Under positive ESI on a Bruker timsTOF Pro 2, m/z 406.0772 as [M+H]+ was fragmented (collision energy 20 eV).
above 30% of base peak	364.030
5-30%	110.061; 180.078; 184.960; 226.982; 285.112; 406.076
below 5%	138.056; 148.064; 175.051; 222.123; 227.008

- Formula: C18H20BrN3O3
- Major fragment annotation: 364.030 C15H15BrN3O3+, 184.960 C7H6BrO+, 180.078 C8H10N3O2+
- Detected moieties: benzene ring, aryl bromide
- Top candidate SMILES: Brc1cc(Cc2noc(Cc3c(C)noc3C)n2)ccc1OC(C)C
